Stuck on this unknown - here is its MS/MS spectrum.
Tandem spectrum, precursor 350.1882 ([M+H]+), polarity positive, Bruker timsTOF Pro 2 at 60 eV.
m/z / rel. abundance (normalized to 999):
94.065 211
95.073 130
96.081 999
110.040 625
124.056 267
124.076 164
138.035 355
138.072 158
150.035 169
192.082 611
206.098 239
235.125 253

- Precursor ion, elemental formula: C18H25FN3O3+
- What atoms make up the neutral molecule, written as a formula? C18H24FN3O3
- SMILES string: O=C(Nc1ccc(F)cc1)C1CCN(CC(=O)N2CCOCC2)CC1
- Identify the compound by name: N-(4-fluorophenyl)-1-[2-(morpholin-4-yl)-2-oxoethyl]piperidine-4-carboxamide
